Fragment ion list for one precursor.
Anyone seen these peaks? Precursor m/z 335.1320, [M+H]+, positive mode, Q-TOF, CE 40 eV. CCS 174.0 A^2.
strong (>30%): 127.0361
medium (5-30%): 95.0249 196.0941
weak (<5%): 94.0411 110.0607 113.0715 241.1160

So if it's [M+H]+, the molecule itself is 335.1320 - 1.0073 = 334.1247 Da.
Accurate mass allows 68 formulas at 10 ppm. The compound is C16H16F2N4O2 (+1.8 ppm, 10 rings plus double bonds).
Here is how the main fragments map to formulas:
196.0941 C11H12F2N+, loss of C5H5N3O2
127.0361 C7H5F2+, loss of C9H12N4O2
Fragment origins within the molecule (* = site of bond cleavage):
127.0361 *Cc1ccc(F)cc1F
Conclusion: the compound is O=C(NC1CCCN(Cc2ccc(F)cc2F)C1=O)c1cc[nH]n1, formula C16H16F2N4O2.
